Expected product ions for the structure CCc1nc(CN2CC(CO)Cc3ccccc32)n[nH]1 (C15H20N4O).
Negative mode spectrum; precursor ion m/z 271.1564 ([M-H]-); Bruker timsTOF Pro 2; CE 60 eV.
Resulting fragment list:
94.0404 12 C4H4N3-
95.0481 3
109.0657 28
116.0510 100 C8H6N-
128.0513 6 C9H6N-
130.0667 86 C9H8N-
132.0826 6 C9H10N-
Ion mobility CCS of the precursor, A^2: 165.7
